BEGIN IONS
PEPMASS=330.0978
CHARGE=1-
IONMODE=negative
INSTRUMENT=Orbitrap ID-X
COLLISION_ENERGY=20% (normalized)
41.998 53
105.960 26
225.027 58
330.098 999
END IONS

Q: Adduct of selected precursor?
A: [M-H]-
Q: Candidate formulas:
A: C12H24Cl2FN3S (-0.4 ppm), C9H21N3O8S (+0.4 ppm), C15H19F2NO3S (-0.9 ppm), C11H23Cl2N3O4 (-4.5 ppm); 29 CHNOPSFCl formulas within 5 ppm
Q: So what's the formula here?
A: C15H19F2NO3S
Q: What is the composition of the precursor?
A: C15H18F2NO3S-
Q: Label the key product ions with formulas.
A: 225.027 C7H9F2NO3S-; 41.998 CNO-
Q: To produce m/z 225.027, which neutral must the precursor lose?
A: C8H9
Q: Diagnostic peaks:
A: 41.998 = cyanate
Q: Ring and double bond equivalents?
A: 6
Q: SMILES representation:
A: C(=O)(NS(=O)(=O)C(C)c1ccccc1)C1CCC(F)(F)CC1
